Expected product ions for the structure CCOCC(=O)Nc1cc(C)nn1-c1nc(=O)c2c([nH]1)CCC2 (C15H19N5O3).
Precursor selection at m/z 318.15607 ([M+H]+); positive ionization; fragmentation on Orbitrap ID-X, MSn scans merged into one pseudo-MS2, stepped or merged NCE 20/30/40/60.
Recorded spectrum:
**strong (30-100%)** 110.07116	232.11922	244.11913	318.15558
**medium (5-30%)** 59.04902	98.07111	135.05515	166.09734	260.15015
**weak (0-5%)** 42.03383	56.04942	81.04462	82.05244	83.06024	93.04463	184.10812	290.16095
